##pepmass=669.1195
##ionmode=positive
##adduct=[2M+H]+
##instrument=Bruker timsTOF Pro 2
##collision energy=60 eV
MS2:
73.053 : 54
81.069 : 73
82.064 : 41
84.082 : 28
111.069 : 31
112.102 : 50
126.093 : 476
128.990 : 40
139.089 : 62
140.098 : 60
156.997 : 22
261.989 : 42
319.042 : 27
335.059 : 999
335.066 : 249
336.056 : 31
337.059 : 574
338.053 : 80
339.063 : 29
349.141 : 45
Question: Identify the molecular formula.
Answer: C13H16ClFN2O3S
Question: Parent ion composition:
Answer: C26H33Cl2F2N4O6S2+
Question: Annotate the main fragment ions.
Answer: 126.093 C7H12NO+; 82.064 C5H8N+; 81.069 C6H9+
Question: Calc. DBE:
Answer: 6
Question: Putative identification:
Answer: 3-chloro-5-fluoro-N-[(1-methyl-2-oxopiperidin-4-yl)methyl]benzene-1-sulfonamide
Question: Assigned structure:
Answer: CN1CCC(CNS(=O)(=O)c2cc(F)cc(Cl)c2)CC1=O
